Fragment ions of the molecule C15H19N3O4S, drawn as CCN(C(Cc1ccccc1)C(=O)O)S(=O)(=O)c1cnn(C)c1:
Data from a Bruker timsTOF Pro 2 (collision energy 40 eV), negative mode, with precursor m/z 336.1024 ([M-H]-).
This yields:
```
> 81.047|100 "C4H5N2-"
> 103.056|5 "C8H7-"
> 145.008|92 "C4H5N2O2S-"
> 147.045|2 "C9H7O2-"
> 188.050|14 "C6H10N3O2S-"
```
Collision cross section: 176.1
